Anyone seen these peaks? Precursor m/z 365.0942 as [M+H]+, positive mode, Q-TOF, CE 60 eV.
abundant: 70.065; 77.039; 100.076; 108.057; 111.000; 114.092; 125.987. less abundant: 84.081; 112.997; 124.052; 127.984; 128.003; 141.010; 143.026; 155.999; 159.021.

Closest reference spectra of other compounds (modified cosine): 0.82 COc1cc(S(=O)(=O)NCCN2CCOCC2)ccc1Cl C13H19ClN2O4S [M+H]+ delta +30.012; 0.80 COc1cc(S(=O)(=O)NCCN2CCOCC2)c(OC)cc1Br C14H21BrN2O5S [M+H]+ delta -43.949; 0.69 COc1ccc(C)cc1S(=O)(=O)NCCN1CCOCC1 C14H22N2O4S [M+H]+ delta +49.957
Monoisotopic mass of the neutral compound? 364.0860
Which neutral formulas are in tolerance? C8H16F4N8S2 (-1.7 ppm), C12H26ClO6PS (-1.9 ppm), C14H21ClN2O5S (+2.6 ppm), C20H14ClFN4 (-6.0 ppm), C10H15Cl2FN10 (+7.4 ppm); 143 CHNOPSFCl formulas within 10 ppm
Predicted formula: C14H21ClN2O5S
Substructure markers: 100.076 = methylene-morpholinium; 77.039 = phenyl
Any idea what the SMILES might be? COc1cc(S(=O)(=O)NCCN2CCOCC2)c(OC)cc1Cl
Any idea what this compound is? 4-chloro-2,5-dimethoxy-N-[2-(morpholin-4-yl)ethyl]benzene-1-sulfonamide
